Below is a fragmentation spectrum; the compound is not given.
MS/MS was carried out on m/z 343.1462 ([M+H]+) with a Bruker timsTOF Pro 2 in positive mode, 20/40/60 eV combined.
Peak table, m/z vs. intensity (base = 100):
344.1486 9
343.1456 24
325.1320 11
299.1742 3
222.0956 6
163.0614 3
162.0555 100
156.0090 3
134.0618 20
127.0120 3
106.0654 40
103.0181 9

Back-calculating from [M+H]+, 343.1462 - 1.0073 yields a neutral mass of 342.1389 Da.
66 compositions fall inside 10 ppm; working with C19H19FN2O3 (+2.8 ppm; RDBE 11).
Here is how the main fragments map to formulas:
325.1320 C19H18FN2O2+, loss of water (H2O)
162.0555 C9H8NO2+, loss of C10H12FNO
106.0654 C7H8N+, loss of C12H12FNO3
103.0181 C7H3O+, loss of C12H17FN2O2
Fragments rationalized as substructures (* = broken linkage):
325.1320 *C1CC(c2ccc(F)cc2)N(C(=O)c2cccc(C(=O)NC)c2)C1
162.0555 *C(=O)c1cccc(C(=O)NC)c1
The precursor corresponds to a C19H19FN2O3 species with structure c1(C2CC(O)CN2C(=O)c2cccc(C(=O)NC)c2)ccc(F)cc1.
